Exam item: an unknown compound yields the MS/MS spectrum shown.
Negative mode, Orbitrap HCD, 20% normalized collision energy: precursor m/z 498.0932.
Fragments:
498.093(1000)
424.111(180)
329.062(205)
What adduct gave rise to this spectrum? [M-H]-. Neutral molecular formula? C22H22ClN7OS2. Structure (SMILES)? CCc1nnc(NC(=O)CSc2nnc(CNc3ccc(C)c(Cl)c3)n2-c2ccccc2)s1.
